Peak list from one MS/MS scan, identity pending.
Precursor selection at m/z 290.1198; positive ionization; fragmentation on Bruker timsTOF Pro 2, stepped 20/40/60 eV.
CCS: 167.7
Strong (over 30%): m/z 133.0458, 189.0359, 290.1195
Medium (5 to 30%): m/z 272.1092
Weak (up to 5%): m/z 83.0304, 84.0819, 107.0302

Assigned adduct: [M+H]+. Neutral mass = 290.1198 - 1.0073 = 289.1125 Da.
Of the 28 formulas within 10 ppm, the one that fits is C16H16FNO3 (+3.8 ppm, RDBE 9).
Which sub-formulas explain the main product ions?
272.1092 C16H15FNO2+, loss of water (H2O)
189.0359 C11H6FO2+, loss of C5H11NO
133.0458 C9H6F+, loss of C7H11NO3
Which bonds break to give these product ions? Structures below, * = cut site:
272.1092 *C1CCN(C(=O)c2ccc(-c3ccc(F)cc3)o2)CC1
189.0359 *C(=O)c1ccc(-c2ccc(F)cc2)o1
The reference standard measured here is 1-[5-(4-fluorophenyl)furan-2-carbonyl]piperidin-4-ol, C16H16FNO3, O=C(c1ccc(-c2ccc(F)cc2)o1)N1CCC(O)CC1.
